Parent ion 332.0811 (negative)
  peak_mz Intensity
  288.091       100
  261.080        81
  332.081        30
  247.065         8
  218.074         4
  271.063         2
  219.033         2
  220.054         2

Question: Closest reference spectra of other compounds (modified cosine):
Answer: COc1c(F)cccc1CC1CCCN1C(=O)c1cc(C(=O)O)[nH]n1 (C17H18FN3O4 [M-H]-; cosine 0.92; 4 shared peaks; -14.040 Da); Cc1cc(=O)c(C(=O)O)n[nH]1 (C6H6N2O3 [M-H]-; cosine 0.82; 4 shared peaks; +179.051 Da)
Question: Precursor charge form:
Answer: [M-H]-
Question: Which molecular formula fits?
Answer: C16H16ClN3O3
Question: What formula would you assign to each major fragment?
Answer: 288.091 C15H15ClN3O-
Question: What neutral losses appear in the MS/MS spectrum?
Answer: CO2 (carbon dioxide) to 288.091
Question: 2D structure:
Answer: O=C(O)c1cc(C(=O)N2CCCCC2c2ccc(Cl)cc2)n[nH]1
Question: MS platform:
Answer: Bruker timsTOF Pro 2
Question: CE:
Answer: 20 eV
Question: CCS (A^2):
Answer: 180.9
